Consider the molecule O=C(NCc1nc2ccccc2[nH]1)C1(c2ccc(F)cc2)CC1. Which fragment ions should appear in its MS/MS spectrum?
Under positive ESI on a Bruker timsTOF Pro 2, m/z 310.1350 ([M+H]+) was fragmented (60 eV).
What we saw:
peak_list <- data.frame(mass_to_charge = c(77.0387, 83.0291, 89.0385, 104.0497, 109.0450, 115.0545, 131.0607, 133.0453, 135.0609),
  ab = c(4, 5, 3, 6, 62, 100, 13, 53, 37),
  label = c("C6H5+", NA, "C7H5+", NA, "C7H6F+", "C9H7+", "C8H7N2+", "C9H6F+", "C9H8F+"))
CCS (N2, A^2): 177.2
